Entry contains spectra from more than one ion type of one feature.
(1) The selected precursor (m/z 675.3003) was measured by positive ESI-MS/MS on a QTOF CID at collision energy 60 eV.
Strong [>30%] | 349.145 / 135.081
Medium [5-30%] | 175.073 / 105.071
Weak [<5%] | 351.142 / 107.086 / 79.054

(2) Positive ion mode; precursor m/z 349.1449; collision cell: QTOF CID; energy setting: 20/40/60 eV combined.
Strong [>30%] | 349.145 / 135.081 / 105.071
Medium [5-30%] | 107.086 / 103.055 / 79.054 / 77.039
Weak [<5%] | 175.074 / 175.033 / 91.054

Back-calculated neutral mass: 326.1555 from 675.3003 as [2M+Na]+, 326.1557 from 349.1449 as [M+Na]+.
formula	C17H26O4S
fragments	from the [2M+Na]+ precursor, 349.145 C17H26NaO4S+, 135.081 C9H11O+, 107.086 C8H11+, 105.071 C8H9+
smiles	COc1ccc(C)cc1CS(=O)(=O)CC1(O)CCC(C)CC1
